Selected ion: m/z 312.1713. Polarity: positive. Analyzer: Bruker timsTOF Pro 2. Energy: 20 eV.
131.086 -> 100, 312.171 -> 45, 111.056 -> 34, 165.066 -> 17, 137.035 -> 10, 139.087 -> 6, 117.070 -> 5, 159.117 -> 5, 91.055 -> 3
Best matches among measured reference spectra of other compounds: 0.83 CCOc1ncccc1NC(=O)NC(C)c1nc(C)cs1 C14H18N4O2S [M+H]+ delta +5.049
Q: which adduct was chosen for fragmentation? [M+H]+
What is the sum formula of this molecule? C18H21N3O2
Assign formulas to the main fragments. 165.066 C8H9N2O2+; 139.087 C7H11N2O+; 137.035 C6H5N2O2+; 131.086 C10H11+; 117.070 C9H9+; 111.056 C5H7N2O+; 91.055 C7H7+
Neutral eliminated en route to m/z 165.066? C10H13N
Candidate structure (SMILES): CCOc1ncccc1NC(=O)NC(c1ccccc1)C1CC1
